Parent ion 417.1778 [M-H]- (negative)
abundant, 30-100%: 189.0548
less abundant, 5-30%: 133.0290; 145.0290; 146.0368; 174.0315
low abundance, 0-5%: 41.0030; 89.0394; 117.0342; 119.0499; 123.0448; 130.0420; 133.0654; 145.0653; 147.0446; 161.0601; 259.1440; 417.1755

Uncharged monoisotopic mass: 418.1852. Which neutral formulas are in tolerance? C16H31FO11 (+0.1 ppm), C20H26N4O6 (-0.4 ppm), C11H28FN8O6P (-0.6 ppm), C21H36ClO2PS (-2.7 ppm), C17H33ClF2N2O3S (-4.2 ppm); 67 CHNOPSFCl formulas within 5 ppm. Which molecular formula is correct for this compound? C20H26N4O6. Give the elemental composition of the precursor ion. C20H25N4O6-. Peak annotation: 161.0601 C10H9O2-; 145.0653 C10H9O-; 145.0290 C9H5O2-; 133.0290 C8H5O2-. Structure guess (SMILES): c12cc(OC(C)C(=O)NC(CCCN=C(N)N)C(=O)O)ccc1c(CC)cc(=O)o2. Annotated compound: EiM08-08824. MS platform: Orbitrap ID-X, MSn scans merged into one pseudo-MS2. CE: stepped or merged NCE 20/30/40/60.
